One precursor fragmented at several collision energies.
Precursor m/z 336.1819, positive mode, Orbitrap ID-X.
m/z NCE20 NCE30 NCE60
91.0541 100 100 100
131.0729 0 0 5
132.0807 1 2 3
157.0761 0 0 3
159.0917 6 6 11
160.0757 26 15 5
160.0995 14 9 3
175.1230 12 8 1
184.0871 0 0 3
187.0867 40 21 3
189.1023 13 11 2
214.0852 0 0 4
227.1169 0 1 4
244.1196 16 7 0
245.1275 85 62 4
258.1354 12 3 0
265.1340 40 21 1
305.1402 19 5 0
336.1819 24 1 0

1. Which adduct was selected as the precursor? [M+H]+
2. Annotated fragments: 305.1402 C18H17N4O+; 258.1354 C13H16N5O+; 245.1275 C12H15N5O+; 244.1196 C12H14N5O+; 91.0541 C7H7+
3. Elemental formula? C19H21N5O
4. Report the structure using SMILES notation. Cc1ccc(Nc2n[nH]nc2C(=O)N(C)Cc2ccccc2)cc1C
